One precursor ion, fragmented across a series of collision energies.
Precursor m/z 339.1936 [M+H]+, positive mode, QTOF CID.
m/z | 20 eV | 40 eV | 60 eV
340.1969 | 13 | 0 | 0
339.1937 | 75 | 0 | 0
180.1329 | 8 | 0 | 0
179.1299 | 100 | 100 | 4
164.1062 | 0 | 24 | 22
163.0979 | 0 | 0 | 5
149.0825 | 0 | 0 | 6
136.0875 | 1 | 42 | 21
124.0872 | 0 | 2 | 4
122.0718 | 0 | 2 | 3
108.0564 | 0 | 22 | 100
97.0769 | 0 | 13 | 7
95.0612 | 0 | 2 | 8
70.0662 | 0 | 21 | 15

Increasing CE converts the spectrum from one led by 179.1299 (C9H15N4+) to one led by 108.0564 (C5H6N3+).
1. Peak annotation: 179.1299 C9H15N4+, 136.0875 C7H10N3+, 108.0564 C5H6N3+, 97.0769 C5H9N2+, 70.0662 C4H8N+
2. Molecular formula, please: C18H22N6O
3. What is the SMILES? Cn1cc(N2CCN(Cc3nc4ccccc4c(=O)n3C)CC2)cn1
